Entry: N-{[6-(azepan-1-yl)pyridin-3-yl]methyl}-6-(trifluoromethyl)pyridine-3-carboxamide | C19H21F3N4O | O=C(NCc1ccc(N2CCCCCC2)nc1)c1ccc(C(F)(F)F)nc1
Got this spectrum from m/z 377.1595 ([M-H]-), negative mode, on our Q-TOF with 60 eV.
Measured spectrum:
68.997:0.263
76.020:0.101
146.023:1.000
175.125:0.025
